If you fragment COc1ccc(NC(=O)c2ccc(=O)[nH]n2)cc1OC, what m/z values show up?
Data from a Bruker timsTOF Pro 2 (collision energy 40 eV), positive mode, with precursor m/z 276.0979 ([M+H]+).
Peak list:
77.038:16[C6H5+] 94.041:9[C4H4N3+] 94.043:9[C6H6O+] 95.024:89[C4H3N2O+] 97.010:11 109.064:6[C7H9O+] 110.060:26[C6H8NO+] 111.091:5 121.028:15[C7H5O2+] 122.038:13[C7H6O2+] 123.020:73[C5H3N2O2+] 123.068:8[C7H9NO+] 125.058:5 137.062:7[C8H9O2+] 138.056:100[C7H8NO2+] 214.065:9
Collision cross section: 164.2
